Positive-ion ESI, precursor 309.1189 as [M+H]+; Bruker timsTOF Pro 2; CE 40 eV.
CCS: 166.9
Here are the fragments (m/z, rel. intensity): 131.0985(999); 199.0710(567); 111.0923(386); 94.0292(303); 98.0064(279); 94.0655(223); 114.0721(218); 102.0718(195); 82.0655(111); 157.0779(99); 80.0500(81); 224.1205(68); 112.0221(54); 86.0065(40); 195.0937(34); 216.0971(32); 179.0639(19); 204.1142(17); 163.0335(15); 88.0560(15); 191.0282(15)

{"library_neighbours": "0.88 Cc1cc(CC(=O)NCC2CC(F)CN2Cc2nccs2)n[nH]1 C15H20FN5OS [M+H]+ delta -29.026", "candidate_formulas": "C14H17FN4OS (+3.0 ppm), C15H26Cl2S (-5.2 ppm), C14H12N8O (-5.8 ppm), C16H18ClFN2O (+8.0 ppm); 41 CHNOPSFCl formulas within 10 ppm", "formula": "C14H17FN4OS", "precursor_ion": "C14H18FN4OS+", "fragments": "199.0710 C9H12FN2S+, 131.0985 C6H12FN2+, 111.0923 C6H11N2+, 98.0064 C4H4NS+, 94.0292 C5H4NO+", "groups": "amide; tertiary amine; pyrrolidine; thiazole", "smiles": "O=C(NCC1CC(F)CN1Cc1nccs1)c1ccc[nH]1"}
